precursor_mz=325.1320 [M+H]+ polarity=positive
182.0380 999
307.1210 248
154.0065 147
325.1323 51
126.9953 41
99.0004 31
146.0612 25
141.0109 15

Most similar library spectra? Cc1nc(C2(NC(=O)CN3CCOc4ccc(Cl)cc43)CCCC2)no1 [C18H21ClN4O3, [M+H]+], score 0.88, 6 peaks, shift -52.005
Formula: C16H21ClN2O3
Can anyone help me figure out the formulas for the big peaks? 307.1210 C16H20ClN2O2+; 182.0380 C9H9ClNO+; 154.0065 C7H5ClNO+; 126.9953 C6H4ClO+; 99.0004 C5H4Cl+
Structural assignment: CN(CC1(CO)CC1)C(=O)CN1CCOc2ccc(Cl)cc21
Best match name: 2-(6-chloro-3,4-dihydro-2H-1,4-benzoxazin-4-yl)-N-{[1-(hydroxymethyl)cyclopropyl]methyl}-N-methylacetamide
Which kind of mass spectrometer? Bruker timsTOF Pro 2
Collision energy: stepped 20/40/60 eV
Collision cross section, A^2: 174.0
